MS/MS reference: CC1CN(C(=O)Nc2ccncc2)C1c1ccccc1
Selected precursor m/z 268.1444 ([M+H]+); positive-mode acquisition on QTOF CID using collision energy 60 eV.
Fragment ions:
strong (>30%): 121.041 [C6H5N2O+] 91.055 [C7H7+]
medium (5-30%): 95.061 [C5H7N2+] 93.046 [C5H5N2+] 78.035 [C5H4N+]
Ion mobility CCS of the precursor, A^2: 165.2
